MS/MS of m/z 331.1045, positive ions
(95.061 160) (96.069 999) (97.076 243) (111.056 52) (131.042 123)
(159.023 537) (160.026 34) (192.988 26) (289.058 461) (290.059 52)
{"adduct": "[M+H]+", "neutral_mass": "330.0962", "candidate_formulas": "C10H17F3N4O3S (-0.4 ppm), C13H16F2N4O2S (+3.1 ppm), C17H21Cl2FO (+5.7 ppm), C8H14F4N8S (-7.9 ppm), C14H17F2N2O3P (+8.3 ppm); 72 CHNOPSFCl formulas within 10 ppm", "formula": "C13H16F2N4O2S", "neutral_losses": "C3H6 (propene) to 289.058", "smiles": "Cc1nn(C(C)C)c(C)c1S(=O)(=O)Nc1cc(F)nc(F)c1", "name": "N-(2,6-difluoropyridin-4-yl)-3,5-dimethyl-1-(propan-2-yl)-1H-pyrazole-4-sulfonamide", "instrument": "Bruker timsTOF Pro 2", "collision_energy": "40 eV", "ccs": "172.5"}
